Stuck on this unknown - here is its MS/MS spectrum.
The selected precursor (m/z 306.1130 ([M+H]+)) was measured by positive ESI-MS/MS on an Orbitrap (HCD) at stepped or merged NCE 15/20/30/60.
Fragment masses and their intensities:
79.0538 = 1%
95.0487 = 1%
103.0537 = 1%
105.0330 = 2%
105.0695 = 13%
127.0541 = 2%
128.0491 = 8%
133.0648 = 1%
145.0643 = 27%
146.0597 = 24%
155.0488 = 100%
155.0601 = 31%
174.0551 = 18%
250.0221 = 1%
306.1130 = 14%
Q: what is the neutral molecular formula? C19H15NO3. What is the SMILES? CC(=O)Nc1ccc(OC(=O)c2cccc3ccccc23)cc1. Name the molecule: 4-(acetylamino)phenyl 1-naphthoate.
